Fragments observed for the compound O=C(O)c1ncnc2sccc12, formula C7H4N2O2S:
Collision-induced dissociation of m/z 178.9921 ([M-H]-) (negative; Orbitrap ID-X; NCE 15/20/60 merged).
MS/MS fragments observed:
strong (>30%): 135.002
medium (5-30%): 74.003 81.975 107.991 178.992
